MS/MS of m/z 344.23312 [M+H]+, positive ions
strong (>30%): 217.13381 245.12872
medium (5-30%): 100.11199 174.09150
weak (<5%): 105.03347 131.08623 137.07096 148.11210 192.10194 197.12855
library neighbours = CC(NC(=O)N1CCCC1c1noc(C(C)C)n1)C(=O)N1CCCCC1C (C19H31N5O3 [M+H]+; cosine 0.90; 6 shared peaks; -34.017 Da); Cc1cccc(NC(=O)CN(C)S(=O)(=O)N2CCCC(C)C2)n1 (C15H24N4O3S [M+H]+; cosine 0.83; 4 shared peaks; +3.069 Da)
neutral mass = 343.2260
formula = C20H29N3O2
smiles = C1CCN(C(=O)C(C)NC(=O)N2CCCC2c2ccccc2)C(C)C1
instrument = Orbitrap ID-X
collision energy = NCE 20
